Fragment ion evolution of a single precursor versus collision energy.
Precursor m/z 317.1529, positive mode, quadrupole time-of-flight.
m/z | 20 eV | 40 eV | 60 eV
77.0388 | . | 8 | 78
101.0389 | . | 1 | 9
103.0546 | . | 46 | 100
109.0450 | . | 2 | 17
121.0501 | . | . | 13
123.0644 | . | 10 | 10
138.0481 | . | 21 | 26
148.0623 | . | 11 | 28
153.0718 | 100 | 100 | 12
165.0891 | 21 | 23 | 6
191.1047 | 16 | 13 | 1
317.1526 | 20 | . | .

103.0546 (C8H7+) becomes the base peak at high energy, while 153.0718 (C9H10FO+) holds that role at low energy.
Adduct: [M+H]+
Formula: C15H17FN6O
Smiles: COc1cccc(F)c1C(C)Nc1nc(N)c2cnn(C)c2n1
